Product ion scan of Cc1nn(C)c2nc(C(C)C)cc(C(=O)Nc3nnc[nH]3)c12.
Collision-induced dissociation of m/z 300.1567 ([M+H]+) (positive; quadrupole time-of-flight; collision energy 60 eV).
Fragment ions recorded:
| m/z | rel. int. | ion |
|---|---|---|
| 78.034 | 6 |  |
| 92.050 | 8 |  |
| 104.050 | 5 |  |
| 105.046 | 8 |  |
| 111.031 | 8 | C3H3N4O+ |
| 119.061 | 15 |  |
| 130.066 | 10 |  |
| 131.074 | 16 |  |
| 133.076 | 5 |  |
| 146.072 | 26 | C8H8N3+ |
| 146.098 | 14 |  |
| 158.071 | 8 | C9H8N3+ |
| 159.080 | 8 |  |
| 172.087 | 9 | C10H10N3+ |
| 173.095 | 21 |  |
| 174.104 | 100 | C10H12N3+ |
| 188.119 | 6 | C11H14N3+ |
| 189.127 | 30 |  |
| 199.098 | 8 | C11H11N4+ |
| 242.104 | 17 |  |
